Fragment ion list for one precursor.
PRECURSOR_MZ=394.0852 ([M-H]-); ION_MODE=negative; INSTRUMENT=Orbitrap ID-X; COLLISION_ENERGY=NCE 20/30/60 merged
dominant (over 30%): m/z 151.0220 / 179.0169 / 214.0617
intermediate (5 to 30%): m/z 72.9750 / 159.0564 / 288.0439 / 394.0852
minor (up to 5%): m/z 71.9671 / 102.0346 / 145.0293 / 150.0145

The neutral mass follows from [M-H]- as 394.0852 + 1.0073 = 395.0925 Da.
Neutral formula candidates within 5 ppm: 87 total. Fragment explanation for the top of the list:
C13H14FN9O3S +0.1 ppm, 100%
C14H18N7O3PS -1.2 ppm, 100%
C15H18ClN7O2S -1.6 ppm, 100%
C20H17N3O4S -3.8 ppm, 100%
Candidate C20H17N3O4S preferred (-3.8 ppm, RDBE 14); candidates such as C13H14FN9O3S achieve the same coverage only with more heteroatom kinds.
Assigned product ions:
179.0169 C9H7O2S-, loss of C11H9N3O2
159.0564 C9H7N2O-, loss of C11H9NO3S
151.0220 C8H7OS-, loss of C12H9N3O3
150.0145 C8H6OS-, loss of C12H10N3O3
145.0293 C9H5O2-, loss of C11H11N3O2S
72.9750 C2HOS-, loss of C18H15N3O3
Fragment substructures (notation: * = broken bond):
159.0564 *c1nc2ccccc2c(=O)n1C
The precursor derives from Balaglitazone (C20H17N3O4S), SMILES Cn1c(COc2ccc(CC3SC(=O)NC3=O)cc2)nc2ccccc2c1=O.
Positional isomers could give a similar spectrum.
